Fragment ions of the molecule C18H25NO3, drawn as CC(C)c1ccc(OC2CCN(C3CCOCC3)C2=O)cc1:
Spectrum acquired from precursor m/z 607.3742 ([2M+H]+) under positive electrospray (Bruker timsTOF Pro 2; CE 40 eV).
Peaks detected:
strong (>30%): 304.192 [C18H26NO3+]
medium (5-30%): 169.110 [C9H15NO2+] 220.133 [C13H18NO2+] 262.145 [C15H20NO3+]
weak (<5%): 114.092 [C6H12NO+] 168.102 [C9H14NO2+] 178.087 [C10H12NO2+] 232.135 [C14H18NO2+]
Ion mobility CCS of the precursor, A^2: 251.8
